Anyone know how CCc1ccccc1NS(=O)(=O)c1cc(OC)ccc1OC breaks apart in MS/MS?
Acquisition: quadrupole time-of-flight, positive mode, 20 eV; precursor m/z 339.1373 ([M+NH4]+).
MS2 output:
strong (>30%): 121.0893 [C8H11N+]
medium (5-30%): 153.0359 216.9792 283.0225 300.0200
Collision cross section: 259.2
